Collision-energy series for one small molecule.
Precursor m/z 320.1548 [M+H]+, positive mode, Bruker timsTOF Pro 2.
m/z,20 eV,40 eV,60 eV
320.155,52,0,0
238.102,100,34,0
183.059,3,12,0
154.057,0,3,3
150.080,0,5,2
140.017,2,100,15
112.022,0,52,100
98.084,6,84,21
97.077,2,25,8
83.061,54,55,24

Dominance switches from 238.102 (C11H16N3OS+) to 112.022 (C5H6NS+) across the collision energy range.
formula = C15H21N5OS
smiles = CCc1ncc(C(=O)N2CCN(C)C(c3nccn3C)C2)s1
